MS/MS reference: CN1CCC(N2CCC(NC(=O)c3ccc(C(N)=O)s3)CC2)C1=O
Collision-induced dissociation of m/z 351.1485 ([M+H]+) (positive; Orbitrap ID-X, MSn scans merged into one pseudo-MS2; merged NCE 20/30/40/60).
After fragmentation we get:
58.0651[34];99.0916[40];127.0865[63];142.1225[33];153.9956[56];181.1336[93];280.1115[87];351.1484[100]
